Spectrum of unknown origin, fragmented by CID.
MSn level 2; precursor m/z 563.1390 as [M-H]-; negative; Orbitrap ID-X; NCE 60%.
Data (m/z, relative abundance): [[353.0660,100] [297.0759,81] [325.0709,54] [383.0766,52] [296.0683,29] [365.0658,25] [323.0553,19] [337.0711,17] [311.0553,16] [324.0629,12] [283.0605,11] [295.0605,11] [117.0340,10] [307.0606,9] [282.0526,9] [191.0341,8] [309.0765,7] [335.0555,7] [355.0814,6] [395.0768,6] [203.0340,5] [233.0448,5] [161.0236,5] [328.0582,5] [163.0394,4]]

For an [M-H]- ion, the uncharged species has mass 563.1390 + 1.0073 = 564.1463 Da.
Formula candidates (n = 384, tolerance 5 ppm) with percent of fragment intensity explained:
C23H28N6O7S2 +0.3 ppm, 100%
C29H26F2N4O2S2 -0.4 ppm, 100%
C27H29FO10S -0.5 ppm, 100%
C23H20N10O8 -0.5 ppm, 100%
C26H28O14 -2.9 ppm, 100%
Candidate C26H28O14 preferred (-2.9 ppm, RDBE 13); candidates such as C23H20N10O8 achieve the same coverage only with more heteroatom kinds.
Major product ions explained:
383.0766 C20H15O8-, loss of a hexose (C6H12O6)
365.0658 C20H13O7-, loss of C6H14O7
353.0660 C19H13O7-, loss of C7H14O7
325.0709 C18H13O6-, loss of C8H14O8
323.0553 C18H11O6-, loss of C8H16O8
297.0759 C17H13O5-, loss of C9H14O9
296.0683 C17H12O5-, loss of C9H15O9
Result: Vicenin-1 | C26H28O14 | O=c1cc(-c2ccc(O)cc2)oc2c(C3OC(CO)C(O)C(O)C3O)c(O)c(C3OCC(O)C(O)C3O)c(O)c12
What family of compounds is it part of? Flavonoid glycosides
